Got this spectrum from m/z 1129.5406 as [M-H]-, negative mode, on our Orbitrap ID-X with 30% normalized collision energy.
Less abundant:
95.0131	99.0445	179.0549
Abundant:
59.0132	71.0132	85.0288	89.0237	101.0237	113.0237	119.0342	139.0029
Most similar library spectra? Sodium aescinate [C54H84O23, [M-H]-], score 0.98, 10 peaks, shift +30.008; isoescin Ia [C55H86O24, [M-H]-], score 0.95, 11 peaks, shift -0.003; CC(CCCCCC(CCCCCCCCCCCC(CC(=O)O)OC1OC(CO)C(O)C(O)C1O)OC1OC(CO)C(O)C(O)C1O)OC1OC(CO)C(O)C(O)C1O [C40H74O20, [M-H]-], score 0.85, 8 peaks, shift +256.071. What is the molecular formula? C55H86O24. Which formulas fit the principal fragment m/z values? 119.0342 C4H7O4-; 113.0237 C5H5O3-; 101.0237 C4H5O3-; 95.0131 C5H3O2-; 89.0237 C3H5O3-; 85.0288 C4H5O2-; 71.0132 C3H3O2-; 59.0132 C2H3O2-. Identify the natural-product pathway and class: Terpenoids; Triterpenoids; Oleanane triterpenoids. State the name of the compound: beta-Escin. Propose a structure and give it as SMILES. CC=C(C)C(=O)OC1C(OC(C)=O)C2(CO)C(O)CC3(C)C(=CCC4C5(C)CCC(OC6OC(C(=O)O)C(OC7OC(CO)C(O)C(O)C7O)C(O)C6OC6OC(CO)C(O)C(O)C6O)C(C)(CO)C5CCC43C)C2CC1(C)C. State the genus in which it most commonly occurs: Aesculus.
